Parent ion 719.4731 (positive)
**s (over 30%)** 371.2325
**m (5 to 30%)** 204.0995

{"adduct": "[2M+Na]+", "formula": "C20H32N2O3", "fragments": "204.0995 C10H15NNaO2+", "name": "1-[2-(decahydroquinolin-1-yl)-2-oxoethyl]-octahydro-1H-indole-2-carboxylic acid", "smiles": "O=C(O)C1CC2CCCCC2N1CC(=O)N1CCCC2CCCCC21", "instrument": "Bruker timsTOF Pro 2", "collision_energy": "20/40/60 eV combined", "ccs": "266.0"}
